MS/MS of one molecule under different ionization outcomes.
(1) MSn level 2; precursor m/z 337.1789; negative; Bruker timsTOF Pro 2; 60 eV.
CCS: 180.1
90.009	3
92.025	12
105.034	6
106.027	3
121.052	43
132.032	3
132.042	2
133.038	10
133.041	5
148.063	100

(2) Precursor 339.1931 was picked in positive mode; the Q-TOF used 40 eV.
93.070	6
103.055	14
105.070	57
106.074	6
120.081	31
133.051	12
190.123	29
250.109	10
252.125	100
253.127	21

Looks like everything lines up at 338.1862 from 337.1789 as [M-H]-, 338.1858 from 339.1931 as [M+H]+ neutral.
FORMULA	C18H22N6O
FRAGMENTS	from the [M+H]+ precursor, 252.125 C14H14N5+; 190.123 C12H16NO+; 120.081 C8H10N+; 105.070 C8H9+; 103.055 C8H7+
SMILES	c1cccc(CN2CCC(O)C2)c1CNc1ncnc2c1cnn2C
